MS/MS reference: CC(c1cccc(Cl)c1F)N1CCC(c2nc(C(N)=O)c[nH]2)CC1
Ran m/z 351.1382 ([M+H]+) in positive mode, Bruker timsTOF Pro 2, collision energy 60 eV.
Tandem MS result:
75.023 12
95.061 9
101.039 100
102.047 54
121.045 69
121.077 9
122.053 32
122.072 35
129.046 10
135.056 10
137.016 57
150.067 34
157.022 90
161.072 17
176.083 43
178.098 43
